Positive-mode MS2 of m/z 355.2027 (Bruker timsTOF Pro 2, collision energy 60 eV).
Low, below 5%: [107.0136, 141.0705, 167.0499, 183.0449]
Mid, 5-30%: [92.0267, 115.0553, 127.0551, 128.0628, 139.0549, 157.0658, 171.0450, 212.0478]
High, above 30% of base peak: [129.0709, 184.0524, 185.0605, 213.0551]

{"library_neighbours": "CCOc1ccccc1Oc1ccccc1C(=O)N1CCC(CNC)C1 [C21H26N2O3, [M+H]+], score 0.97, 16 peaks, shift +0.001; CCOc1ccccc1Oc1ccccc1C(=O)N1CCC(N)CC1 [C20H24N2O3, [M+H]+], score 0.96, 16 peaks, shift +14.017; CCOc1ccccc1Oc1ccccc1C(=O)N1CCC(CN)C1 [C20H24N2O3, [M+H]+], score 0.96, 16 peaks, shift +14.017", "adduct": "[M+H]+", "neutral_mass": "354.1943", "formula": "C21H26N2O3", "fragments": "213.0551 C13H9O3+, 185.0605 C12H9O2+, 184.0524 C12H8O2+, 157.0658 C11H9O+, 139.0549 C11H7+", "smiles": "CCOc1ccccc1Oc1ccccc1C(=O)N1CCC(NC)CC1"}
